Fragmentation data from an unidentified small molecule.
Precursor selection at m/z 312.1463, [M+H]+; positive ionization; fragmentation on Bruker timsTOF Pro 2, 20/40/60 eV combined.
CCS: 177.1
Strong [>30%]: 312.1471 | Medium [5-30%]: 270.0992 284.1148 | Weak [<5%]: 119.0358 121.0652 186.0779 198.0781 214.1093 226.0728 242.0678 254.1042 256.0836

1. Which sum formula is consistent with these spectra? C16H17N5O2
2. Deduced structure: n1cnc(Nc2ccc3c(c2)OCCCO3)c2ncn(CC)c12
